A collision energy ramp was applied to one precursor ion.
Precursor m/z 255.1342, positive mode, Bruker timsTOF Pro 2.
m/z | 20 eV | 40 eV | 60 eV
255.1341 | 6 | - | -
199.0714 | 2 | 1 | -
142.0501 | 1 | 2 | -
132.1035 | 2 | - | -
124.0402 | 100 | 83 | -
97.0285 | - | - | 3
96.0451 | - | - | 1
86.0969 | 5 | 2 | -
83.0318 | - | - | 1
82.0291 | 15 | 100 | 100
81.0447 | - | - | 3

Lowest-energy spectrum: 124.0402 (C6H6NO2+) on top. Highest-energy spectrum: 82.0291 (C4H4NO+) on top.
What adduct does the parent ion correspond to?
[M+H]+
Peak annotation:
124.0402 C6H6NO2+; 82.0291 C4H4NO+
Candidate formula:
C12H18N2O4
Canonical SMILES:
CCC(C)N(CC(=O)O)C(=O)c1c(C)noc1C
State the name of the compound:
2-[N-(butan-2-yl)-1-(3,5-dimethyl-1,2-oxazol-4-yl)formamido]acetic acid
